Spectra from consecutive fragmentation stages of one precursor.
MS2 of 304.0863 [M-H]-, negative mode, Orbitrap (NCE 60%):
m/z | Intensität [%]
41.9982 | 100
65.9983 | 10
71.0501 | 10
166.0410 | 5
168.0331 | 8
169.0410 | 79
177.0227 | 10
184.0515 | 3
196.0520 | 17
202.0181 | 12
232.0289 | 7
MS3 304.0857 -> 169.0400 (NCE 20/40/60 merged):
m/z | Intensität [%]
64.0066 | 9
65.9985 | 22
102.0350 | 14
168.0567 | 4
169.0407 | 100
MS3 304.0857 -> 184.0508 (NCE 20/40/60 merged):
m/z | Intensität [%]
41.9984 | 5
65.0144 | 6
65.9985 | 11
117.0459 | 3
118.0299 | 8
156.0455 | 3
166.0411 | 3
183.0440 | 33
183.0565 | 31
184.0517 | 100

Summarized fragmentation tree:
C15H15ClN3O2- -(C5H10ClNO)-> C10H5N2O-
C15H15ClN3O2- -(C5H9ClO)-> C10H6N3O-
{"formula": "C15H16ClN3O2", "smiles": "CCC1(O)CN(C(=O)c2cn[nH]c2-c2ccccc2Cl)C1"}
